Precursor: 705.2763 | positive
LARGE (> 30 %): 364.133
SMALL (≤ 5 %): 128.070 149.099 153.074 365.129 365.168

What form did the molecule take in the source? [2M+Na]+. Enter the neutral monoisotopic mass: 341.1427. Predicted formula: C20H20FNO3. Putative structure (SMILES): O=C(Cc1ccc2c(c1)OCCO2)NC1CCCc2cc(F)ccc21. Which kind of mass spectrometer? Bruker timsTOF Pro 2. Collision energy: 60 eV. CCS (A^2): 254.5.
